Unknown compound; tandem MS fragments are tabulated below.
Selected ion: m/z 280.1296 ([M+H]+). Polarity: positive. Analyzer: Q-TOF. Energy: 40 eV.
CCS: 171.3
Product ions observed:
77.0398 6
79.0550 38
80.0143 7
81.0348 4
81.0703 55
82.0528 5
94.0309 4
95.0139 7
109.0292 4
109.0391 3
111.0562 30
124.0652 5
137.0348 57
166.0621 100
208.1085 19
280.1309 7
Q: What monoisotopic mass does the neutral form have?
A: 279.1219
Q: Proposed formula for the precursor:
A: C13H18N3O4+
Q: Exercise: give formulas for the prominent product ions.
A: 166.0621 C7H8N3O2+; 137.0348 C6H5N2O2+; 81.0703 C6H9+
Q: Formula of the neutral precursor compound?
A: C13H17N3O4
Q: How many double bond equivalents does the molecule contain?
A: 7
Q: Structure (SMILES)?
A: Cn1nc(C(=O)NCC(C(=O)O)C2CCC2)ccc1=O
